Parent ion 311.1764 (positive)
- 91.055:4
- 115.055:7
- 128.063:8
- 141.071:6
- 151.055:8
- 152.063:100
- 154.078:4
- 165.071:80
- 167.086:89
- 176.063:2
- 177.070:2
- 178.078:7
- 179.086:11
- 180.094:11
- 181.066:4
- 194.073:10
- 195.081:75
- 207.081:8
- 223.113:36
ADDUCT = [M+H]+
FORMULA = C19H22N2O2
GROUPS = amide; secondary amine; benzene ring
SMILES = N(Cc1ccc(-c2ccc3c(c2)CCCO3)cc1)C(=O)CNC
INSTRUMENT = Bruker timsTOF Pro 2
COLLISION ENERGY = 60 eV
CCS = 195.3
